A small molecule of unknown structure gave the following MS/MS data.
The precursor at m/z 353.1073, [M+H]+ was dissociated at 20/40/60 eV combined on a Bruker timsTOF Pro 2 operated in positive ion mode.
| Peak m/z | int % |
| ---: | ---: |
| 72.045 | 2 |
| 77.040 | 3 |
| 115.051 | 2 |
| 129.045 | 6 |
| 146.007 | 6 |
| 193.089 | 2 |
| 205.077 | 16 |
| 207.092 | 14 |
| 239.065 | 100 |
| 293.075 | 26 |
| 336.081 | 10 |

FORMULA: C18H16N4O2S
SMILES: NC(=O)NC(=O)CCSc1nnc(-c2ccccc2)c2ccccc12
